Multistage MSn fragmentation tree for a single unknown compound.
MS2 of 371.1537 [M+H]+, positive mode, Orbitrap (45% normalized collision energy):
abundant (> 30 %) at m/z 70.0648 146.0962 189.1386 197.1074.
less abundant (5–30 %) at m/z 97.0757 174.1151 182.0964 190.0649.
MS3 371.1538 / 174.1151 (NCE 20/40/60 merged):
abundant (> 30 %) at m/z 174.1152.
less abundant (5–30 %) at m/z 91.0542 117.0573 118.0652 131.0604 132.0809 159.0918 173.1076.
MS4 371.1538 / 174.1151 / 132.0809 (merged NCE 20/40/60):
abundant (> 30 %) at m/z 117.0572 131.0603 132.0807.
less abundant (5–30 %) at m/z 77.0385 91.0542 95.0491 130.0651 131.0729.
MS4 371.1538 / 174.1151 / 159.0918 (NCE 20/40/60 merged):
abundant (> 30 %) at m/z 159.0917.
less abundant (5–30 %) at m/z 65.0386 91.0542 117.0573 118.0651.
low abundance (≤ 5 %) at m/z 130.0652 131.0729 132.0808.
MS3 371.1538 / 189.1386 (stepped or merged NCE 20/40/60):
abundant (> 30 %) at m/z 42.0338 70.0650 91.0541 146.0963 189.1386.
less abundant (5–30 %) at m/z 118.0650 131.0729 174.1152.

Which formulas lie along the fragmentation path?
C19H23N4O2S+, minus C8H9N2O2S gives C11H14N2+, minus C2H4N gives C9H10N+
C19H23N4O2S+, minus C8H9N2O2S gives C11H14N2+, minus CH3 gives C10H11N2+
C19H23N4O2S+, minus C7H6N2O2S gives C12H17N2+
{"formula": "C19H22N4O2S", "smiles": "Cc1ccccc1N1CCN(CC2=NS(=O)(=O)c3ccccc3N2)CC1"}
